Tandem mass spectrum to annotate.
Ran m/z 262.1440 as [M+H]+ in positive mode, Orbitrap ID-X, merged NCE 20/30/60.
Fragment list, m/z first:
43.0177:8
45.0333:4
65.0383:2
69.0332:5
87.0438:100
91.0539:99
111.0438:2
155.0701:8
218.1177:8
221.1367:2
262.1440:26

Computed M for [M+H]+: 262.1440 - 1.0073 = 261.1367
6 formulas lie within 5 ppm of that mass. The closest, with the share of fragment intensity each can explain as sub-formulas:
C15H19NO3 +0.9 ppm, 99%
C13H21F2NS +1.7 ppm, 46%
C8H19N7OS -1.7 ppm, 53%
C12H20FNO4 -3.5 ppm, 54%
C9H20N5O2P +4.8 ppm, 99%
Tie-break: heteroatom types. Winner C15H19NO3 (+0.9 ppm, RDBE 7); runner-up C9H20N5O2P needs more element kinds.
Consistent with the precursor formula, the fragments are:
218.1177 C13H16NO2+, loss of C2H4O
155.0701 C8H11O3+, loss of C7H9N
91.0539 C7H7+, loss of C8H13NO3; benzyl/tropylium
87.0438 C4H7O2+, loss of C11H13NO
69.0332 C4H5O+, loss of C11H15NO2
45.0333 C2H5O+, loss of C13H15NO2
43.0177 C2H3O+, loss of C13H17NO2
The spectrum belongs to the C15H19NO3 compound CC1(C2(C(=O)NCc3ccccc3)CC2)OCCO1.
